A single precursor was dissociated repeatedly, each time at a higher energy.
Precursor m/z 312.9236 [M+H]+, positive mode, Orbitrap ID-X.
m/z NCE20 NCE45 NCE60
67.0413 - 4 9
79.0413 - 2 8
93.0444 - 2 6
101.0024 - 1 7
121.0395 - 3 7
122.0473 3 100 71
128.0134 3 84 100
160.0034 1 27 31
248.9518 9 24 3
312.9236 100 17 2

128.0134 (C5H5ClN2+) becomes the base peak at high energy, while 312.9236 (C7H7ClIN2O2+) holds that role at low energy.
fragments	248.9518 C6H6IN2O+, 128.0134 C5H5ClN2+, 122.0473 C6H6N2O+
formula	C7H6ClIN2O2
smiles	COC(=O)c1cc(N)nc(Cl)c1I
name	Methyl 6-amino-2-chloro-3-iodoisonicotinate
